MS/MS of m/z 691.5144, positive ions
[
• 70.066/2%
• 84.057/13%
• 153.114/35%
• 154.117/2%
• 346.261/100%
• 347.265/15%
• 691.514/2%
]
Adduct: [2M+H]+
Formula: C19H31N5O
Precursor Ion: C38H63N10O2+
Smiles: Cn1cnnc1C1CCCN1C(=O)NC1CCC2(CCCCC2)CC1
Instrument: Bruker timsTOF Pro 2
Collision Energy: 20/40/60 eV combined
Ccs: 272.2
